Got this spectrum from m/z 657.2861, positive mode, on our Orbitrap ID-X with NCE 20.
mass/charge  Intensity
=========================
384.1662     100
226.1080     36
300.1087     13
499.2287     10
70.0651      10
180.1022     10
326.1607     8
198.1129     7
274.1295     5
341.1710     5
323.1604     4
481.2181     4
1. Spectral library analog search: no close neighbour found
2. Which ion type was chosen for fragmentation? [M+H]+
3. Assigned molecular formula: C30H44N2O14
4. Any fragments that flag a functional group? 70.0651 = pyrrolinium (proline/pyrrolidine immonium)
5. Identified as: amyloid P-IN-1
6. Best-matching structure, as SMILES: O=C(OCOC(=O)C1CCCN1C(=O)CCCCC(=O)N1CCCC1C(=O)OCOC(=O)OC1CCOCC1)OC1CCOCC1
